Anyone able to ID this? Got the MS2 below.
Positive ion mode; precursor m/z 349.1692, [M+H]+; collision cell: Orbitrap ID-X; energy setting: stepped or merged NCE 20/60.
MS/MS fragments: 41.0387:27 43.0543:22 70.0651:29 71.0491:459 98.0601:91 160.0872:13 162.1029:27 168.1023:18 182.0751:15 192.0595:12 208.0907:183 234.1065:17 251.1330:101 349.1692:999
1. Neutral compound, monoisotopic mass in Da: 348.1620
2. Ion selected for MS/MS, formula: C17H25N4O2S+
3. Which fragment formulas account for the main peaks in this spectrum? 251.1330 C12H19N4S+, 208.0907 C10H14N3S+, 71.0491 C4H7O+
4. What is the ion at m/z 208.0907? C10H14N3S+
5. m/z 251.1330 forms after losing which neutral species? C5H6O2
6. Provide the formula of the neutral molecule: C17H24N4O2S
7. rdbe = 8
8. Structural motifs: amide; aniline nitrogen; thioether; piperazine; pyrimidine
9. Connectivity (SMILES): CSc1nc(C2CC2)cc(N2CCN(C(=O)C3CCCO3)CC2)n1
